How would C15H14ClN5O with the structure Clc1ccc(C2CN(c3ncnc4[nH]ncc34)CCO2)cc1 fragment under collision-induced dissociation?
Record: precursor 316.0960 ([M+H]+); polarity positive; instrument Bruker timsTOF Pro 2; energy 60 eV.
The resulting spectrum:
80.050 : 50
93.045 : 34
94.041 : 28
108.044 : 27
108.056 : 22
109.051 : 50
118.040 : 39
119.036 : 28 <C5H3N4+>
120.043 : 27
121.051 : 37 <C5H5N4+>
135.067 : 100
148.062 : 31 <C6H6N5+>
